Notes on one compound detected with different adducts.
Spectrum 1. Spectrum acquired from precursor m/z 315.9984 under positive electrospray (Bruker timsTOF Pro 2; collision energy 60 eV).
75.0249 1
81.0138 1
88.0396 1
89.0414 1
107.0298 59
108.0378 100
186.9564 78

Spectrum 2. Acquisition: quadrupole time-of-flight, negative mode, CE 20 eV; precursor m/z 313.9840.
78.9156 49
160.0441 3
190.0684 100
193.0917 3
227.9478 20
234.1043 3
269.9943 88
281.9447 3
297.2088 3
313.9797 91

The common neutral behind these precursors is 314.9911 from 315.9984 as [M+H]+; 314.9913 from 313.9840 as [M-H]-.
formula: C12H11BrFNO3
fragments: from the [M+H]+ precursor, 186.9564 C7H5BrF+, 108.0378 C7H5F+, 107.0298 C7H4F+
smiles: O=C(O)C1CC1C(=O)NCc1ccc(Br)c(F)c1
